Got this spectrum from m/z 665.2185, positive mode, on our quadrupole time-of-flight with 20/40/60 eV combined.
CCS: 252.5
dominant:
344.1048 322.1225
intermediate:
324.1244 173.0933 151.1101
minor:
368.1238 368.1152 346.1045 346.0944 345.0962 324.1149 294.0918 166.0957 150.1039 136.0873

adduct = [2M+Na]+
formula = C15H19N3O3S
fragments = 150.1039 C8H12N3+
smiles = O(C)c1cccc(S(=O)(=O)Cc2nnc(C3CCC3)n2C)c1
